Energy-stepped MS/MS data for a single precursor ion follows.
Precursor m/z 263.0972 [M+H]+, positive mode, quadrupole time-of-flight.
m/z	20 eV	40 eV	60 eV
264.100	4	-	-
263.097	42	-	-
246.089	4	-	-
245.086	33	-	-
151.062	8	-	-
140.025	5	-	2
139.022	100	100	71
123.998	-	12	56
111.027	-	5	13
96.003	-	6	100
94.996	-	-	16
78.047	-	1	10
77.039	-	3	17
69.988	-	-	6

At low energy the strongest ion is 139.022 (C7H7OS+), but at high energy 96.003 (C5H4S+) outgrows it.
Which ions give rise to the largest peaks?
245.086 C12H13N4S+; 139.022 C7H7OS+; 111.027 C6H7S+; 96.003 C5H4S+; 94.996 C5H3S+
Which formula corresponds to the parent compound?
C12H14N4OS
2D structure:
CCc1ccc(C(=O)NCc2nccc(N)n2)s1
